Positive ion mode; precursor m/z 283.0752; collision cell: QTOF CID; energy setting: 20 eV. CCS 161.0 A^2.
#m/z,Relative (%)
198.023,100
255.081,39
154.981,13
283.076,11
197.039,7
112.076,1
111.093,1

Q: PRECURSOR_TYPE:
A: [M+H]+
Q: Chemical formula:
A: C12H14N2O4S
Q: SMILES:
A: CC1(C)C(=O)NCCN1C(=O)c1ccc(C(=O)O)s1
